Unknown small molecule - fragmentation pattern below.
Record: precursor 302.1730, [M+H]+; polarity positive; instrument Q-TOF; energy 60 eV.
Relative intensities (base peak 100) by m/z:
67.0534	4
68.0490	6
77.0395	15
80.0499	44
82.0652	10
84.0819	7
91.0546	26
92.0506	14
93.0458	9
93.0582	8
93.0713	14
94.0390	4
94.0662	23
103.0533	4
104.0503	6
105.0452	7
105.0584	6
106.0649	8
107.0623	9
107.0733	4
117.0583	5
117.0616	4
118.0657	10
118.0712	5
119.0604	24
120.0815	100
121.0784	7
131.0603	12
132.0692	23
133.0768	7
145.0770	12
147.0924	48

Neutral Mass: 301.1651
Precursor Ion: C14H20N7O+
Fragments: 147.0924 C9H11N2+, 120.0815 C8H10N+, 80.0499 C5H6N+
Formula: C14H19N7O
Rdbe: 9
Groups: amide; aniline nitrogen; piperidine
Smiles: O=C(NCC1CC1)C1CCCN(c2ccc3nnnn3n2)C1
Name: N-(cyclopropylmethyl)-1-{[1,2,3,4]tetrazolo[1,5-b]pyridazin-6-yl}piperidine-3-carboxamide
